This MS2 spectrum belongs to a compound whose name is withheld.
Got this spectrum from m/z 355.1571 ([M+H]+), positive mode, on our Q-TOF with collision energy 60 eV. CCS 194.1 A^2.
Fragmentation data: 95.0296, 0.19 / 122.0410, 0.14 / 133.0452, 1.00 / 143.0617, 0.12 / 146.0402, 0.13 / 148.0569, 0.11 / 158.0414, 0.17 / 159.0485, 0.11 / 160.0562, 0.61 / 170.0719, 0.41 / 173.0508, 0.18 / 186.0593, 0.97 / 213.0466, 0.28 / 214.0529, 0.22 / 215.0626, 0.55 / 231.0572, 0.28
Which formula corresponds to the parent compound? C19H19FN4O2. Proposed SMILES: CN(C)CC1(c2nc(-c3ccc(Oc4ccc(F)cc4)nc3)no2)CC1.
